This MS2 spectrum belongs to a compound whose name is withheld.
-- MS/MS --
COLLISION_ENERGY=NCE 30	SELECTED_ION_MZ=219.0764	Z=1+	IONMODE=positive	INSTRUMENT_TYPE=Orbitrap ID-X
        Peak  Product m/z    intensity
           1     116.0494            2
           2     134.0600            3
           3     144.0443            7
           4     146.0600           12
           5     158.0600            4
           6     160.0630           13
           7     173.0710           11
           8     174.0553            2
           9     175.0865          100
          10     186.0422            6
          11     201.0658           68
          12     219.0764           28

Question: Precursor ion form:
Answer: [M+H]+
Question: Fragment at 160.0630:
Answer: C9H8N2O+
Question: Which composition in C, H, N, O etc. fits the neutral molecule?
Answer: C11H10N2O3
Question: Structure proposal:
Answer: Cn1nc(CC(=O)O)c2ccccc2c1=O
